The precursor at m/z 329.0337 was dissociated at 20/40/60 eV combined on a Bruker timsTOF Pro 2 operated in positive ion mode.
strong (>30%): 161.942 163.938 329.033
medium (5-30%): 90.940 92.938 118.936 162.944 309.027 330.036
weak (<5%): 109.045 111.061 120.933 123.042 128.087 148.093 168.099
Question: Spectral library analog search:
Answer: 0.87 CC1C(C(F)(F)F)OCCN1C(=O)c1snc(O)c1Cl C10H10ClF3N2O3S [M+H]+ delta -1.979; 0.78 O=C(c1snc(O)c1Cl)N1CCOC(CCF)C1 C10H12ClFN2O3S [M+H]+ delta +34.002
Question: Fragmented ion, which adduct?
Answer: [M+H]+
Question: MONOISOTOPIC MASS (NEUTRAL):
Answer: 328.0260
Question: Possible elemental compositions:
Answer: C11H12ClF3N2O2S (+1.3 ppm), C8H14Cl2N6O2S (-3.6 ppm), C11H6F6N2O3 (-5.6 ppm), C13H13ClN2O4S (-6.2 ppm), C12H5FN8OS (-8.2 ppm); 109 CHNOPSFCl formulas within 10 ppm
Question: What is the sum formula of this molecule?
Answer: C11H12ClF3N2O2S
Question: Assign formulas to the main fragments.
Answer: 309.027 C11H12ClF2N2O2S+; 168.099 C7H13F3N+; 161.942 C4HClNO2S+; 148.093 C7H12F2N+; 128.087 C7H11FN+; 123.042 C5H6F3+; 111.061 C7H8F+
Question: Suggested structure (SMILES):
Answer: O=C(c1snc(O)c1Cl)N1CCCC(CC(F)(F)F)C1
